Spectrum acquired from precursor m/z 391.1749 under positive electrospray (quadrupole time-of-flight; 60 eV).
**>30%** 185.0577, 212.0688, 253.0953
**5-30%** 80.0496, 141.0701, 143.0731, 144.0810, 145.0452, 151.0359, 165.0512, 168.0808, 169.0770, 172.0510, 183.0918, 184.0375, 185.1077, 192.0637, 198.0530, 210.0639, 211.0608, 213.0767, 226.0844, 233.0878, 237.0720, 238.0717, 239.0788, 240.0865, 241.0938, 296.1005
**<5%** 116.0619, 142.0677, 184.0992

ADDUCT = [M+H]+
FORMULA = C20H21F3N4O
SMILES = Cc1cc(C)n(-c2ccc(CNC(=O)C3(C#N)CCCC3)c(C(F)(F)F)c2)n1
